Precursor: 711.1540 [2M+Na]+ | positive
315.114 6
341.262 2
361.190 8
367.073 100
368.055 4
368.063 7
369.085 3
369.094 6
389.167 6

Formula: C17H16N2O4S
MS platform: Bruker timsTOF Pro 2
Collision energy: 60 eV
CCS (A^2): 243.7
